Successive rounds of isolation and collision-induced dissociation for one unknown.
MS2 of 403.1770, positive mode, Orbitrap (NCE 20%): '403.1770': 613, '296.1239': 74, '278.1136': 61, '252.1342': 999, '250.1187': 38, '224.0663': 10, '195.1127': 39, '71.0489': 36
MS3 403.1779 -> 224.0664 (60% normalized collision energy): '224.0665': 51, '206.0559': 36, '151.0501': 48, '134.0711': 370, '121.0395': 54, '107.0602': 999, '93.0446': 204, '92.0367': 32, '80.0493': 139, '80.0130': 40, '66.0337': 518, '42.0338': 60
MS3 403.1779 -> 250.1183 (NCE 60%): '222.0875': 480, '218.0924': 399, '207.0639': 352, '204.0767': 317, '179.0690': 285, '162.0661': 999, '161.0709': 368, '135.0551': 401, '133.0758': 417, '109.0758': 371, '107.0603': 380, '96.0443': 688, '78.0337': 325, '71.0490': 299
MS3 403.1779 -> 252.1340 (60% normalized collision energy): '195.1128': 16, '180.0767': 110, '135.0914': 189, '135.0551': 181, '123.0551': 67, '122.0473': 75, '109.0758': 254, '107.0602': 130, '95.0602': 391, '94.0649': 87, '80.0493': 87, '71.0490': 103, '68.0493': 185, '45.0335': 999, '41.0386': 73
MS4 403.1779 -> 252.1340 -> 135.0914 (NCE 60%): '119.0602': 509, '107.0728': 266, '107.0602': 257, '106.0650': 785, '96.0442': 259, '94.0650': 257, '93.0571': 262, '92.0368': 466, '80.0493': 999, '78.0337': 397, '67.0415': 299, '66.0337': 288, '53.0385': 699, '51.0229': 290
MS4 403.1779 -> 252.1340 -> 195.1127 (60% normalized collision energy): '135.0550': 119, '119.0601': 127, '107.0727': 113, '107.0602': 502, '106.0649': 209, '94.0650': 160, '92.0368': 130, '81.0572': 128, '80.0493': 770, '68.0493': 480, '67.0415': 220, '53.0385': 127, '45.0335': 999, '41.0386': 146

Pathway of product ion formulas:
C20H24FN4O4+ -(C8H8FNO)-> C12H16N3O3+
C20H24FN4O4+ -(C8H6FNO)-> C12H18N3O3+ -(C2H3NO)-> C10H15N2O2+
Precursor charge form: [M+H]+. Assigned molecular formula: C20H23FN4O4. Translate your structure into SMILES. COCCCn1c(C(=O)Nc2ccc(C)c(F)c2)cc2c(=O)n(C)c(=O)n(C)c21.
